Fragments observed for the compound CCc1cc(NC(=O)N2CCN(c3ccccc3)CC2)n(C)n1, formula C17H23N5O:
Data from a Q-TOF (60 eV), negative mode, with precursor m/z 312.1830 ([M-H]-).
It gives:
| mz | Abundance | annotation |
| :--- | :--- | :--- |
| 90.0363 | 17.4 | C6H4N- |
| 92.0508 | 100.0 | C6H6N- |
| 106.0661 | 83.1 | C7H8N- |
| 109.0657 | 25.6 |  |
| 121.0285 | 6.1 | C5H3N3O- |
| 124.0903 | 54.1 |  |
| 159.0919 | 11.2 | C10H11N2- |
